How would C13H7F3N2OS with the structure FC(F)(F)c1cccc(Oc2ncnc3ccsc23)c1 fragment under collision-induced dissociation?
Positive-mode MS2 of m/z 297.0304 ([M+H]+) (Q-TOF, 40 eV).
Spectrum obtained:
70.9950 6
98.0059 25
126.0013 100
127.9978 5
145.0264 10 C7H4F3+
153.0121 5 C6H5N2OS+
172.0374 12
173.0363 3
297.0306 16 C13H8F3N2OS+
Collision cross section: 163.2
